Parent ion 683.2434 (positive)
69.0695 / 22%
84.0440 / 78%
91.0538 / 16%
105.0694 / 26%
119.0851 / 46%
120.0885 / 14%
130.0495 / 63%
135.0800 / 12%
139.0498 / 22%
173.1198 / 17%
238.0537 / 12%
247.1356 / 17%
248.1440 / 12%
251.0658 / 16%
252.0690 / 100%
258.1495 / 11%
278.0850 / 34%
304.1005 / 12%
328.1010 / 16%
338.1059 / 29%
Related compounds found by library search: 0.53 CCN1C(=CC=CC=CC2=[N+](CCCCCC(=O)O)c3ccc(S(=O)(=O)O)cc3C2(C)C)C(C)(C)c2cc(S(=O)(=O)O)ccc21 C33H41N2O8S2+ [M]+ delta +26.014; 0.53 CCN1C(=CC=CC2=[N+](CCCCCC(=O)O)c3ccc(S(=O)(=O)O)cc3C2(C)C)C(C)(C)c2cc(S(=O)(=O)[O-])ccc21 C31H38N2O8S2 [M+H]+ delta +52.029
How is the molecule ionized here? [M+H]+
Chemical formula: C35H42N2O8S2
Functional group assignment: carboxylic acid, aniline nitrogen, sulfonic acid, benzene ring
Identify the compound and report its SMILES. CCN1C(=CC=CC=CC=CC2=[N+](CCCCCC(=O)O)c3ccc(S(=O)(=O)O)cc3C2(C)C)C(C)(C)c2cc(S(=O)(=O)[O-])ccc21
Instrument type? Orbitrap ID-X
CE: NCE 45
